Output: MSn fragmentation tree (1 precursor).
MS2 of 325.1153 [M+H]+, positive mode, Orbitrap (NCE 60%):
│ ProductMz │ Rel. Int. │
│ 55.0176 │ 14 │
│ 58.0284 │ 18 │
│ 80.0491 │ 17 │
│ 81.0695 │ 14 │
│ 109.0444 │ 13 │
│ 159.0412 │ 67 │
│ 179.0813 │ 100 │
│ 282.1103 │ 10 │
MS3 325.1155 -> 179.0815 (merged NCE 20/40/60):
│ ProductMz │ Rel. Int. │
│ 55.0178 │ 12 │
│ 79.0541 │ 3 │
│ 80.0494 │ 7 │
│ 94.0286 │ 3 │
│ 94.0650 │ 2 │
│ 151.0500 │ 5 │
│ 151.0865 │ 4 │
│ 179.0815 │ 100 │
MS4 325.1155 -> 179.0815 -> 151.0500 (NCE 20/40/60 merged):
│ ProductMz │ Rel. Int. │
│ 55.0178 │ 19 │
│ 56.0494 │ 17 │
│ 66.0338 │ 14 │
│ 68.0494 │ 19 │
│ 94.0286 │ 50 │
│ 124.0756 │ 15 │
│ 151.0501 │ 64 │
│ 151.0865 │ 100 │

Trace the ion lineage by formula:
C16H16F3N2O2+ -(C7H5F3)-> C9H11N2O2+ -(C2H4)-> C7H7N2O2+
Q: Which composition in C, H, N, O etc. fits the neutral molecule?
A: C16H15F3N2O2
Q: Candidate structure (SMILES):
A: C1(=O)NC(c2cccc(C(F)(F)F)c2)C2=C(CCCC2=O)N1C
